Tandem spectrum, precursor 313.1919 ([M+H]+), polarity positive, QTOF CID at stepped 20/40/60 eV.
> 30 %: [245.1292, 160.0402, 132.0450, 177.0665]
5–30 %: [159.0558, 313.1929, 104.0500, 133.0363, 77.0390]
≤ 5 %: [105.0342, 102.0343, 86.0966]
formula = C19H24N2O2
smiles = O=C(Cc1noc2ccccc12)N(C1CCCC1)C1CCCC1
name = 2-(1,2-benzoxazol-3-yl)-N,N-dicyclopentylacetamide
